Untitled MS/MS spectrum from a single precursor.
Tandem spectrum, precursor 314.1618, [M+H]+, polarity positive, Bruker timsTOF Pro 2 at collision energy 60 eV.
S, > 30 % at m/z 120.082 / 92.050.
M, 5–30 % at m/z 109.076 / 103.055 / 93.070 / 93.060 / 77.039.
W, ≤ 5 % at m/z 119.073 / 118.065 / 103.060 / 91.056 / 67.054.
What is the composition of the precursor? C16H20N5O2+
Propose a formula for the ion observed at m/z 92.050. C6H6N+
What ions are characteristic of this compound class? 77.039 = phenyl
Which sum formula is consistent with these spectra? C16H19N5O2
Structural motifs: urea; benzene ring; pyridine
Candidate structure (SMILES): CC(NC(=O)NCc1ccccn1)c1ccc(NC(N)=O)cc1
